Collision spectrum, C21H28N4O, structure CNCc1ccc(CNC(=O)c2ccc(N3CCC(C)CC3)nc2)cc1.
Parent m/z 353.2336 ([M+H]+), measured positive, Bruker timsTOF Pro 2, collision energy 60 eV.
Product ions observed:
78.034 50
80.050 26
91.055 30
98.097 182
107.060 59
133.040 27
133.076 30
148.113 44
175.123 35
176.131 71
203.119 999
CCS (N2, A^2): 194.3
